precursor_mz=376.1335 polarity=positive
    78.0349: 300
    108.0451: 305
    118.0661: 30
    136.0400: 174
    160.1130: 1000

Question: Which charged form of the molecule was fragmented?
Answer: [M+H]+
Question: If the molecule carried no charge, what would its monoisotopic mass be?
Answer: 375.1253
Question: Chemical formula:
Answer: C18H21N3O4S
Question: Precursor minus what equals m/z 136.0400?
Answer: C11H16N2O2S
Question: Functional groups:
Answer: amide; methoxy; sulfonamide; benzene ring; pyridine; pyrrolidine
Question: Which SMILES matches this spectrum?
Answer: COc1cccnc1C(=O)NCc1ccc(S(=O)(=O)N2CCCC2)cc1
Question: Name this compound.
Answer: 3-methoxy-N-{[4-(pyrrolidine-1-sulfonyl)phenyl]methyl}pyridine-2-carboxamide
Question: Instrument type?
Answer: Bruker timsTOF Pro 2
Question: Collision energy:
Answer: 40 eV
Question: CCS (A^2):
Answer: 196.9
